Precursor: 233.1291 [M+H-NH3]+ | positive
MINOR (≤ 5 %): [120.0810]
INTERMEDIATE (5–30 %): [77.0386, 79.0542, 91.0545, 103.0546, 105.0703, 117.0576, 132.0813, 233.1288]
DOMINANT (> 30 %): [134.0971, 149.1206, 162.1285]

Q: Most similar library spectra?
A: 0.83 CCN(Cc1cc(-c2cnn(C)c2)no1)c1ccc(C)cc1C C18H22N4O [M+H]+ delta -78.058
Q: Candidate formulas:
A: C10H20FN3O3 (-2.0 ppm), C13H19N3O2 (+2.6 ppm), C11H24NO3P (-4.0 ppm), C12H24ClNO2 (-4.8 ppm), C8H20ClN7 (+6.0 ppm)
Q: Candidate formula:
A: C13H19N3O2
Q: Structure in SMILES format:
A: CCN(CC(=O)NC(N)=O)c1ccc(C)cc1C
Q: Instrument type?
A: Bruker timsTOF Pro 2
Q: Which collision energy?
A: 20/40/60 eV combined
Q: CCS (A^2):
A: 150.6
